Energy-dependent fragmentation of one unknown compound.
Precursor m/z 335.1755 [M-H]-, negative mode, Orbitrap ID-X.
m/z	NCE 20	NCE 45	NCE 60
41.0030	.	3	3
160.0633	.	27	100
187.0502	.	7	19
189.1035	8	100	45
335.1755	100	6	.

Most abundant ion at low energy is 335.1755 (C21H23N2O2-); at high energy it is 160.0633 (C9H8N2O-).
fragments: 189.1035 C11H13N2O-; 187.0502 C10H7N2O2-; 160.0633 C9H8N2O-
formula: C21H24N2O2
smiles: CCN1C(=O)CCc2cc(NC(=O)CCCc3ccccc3)ccc21
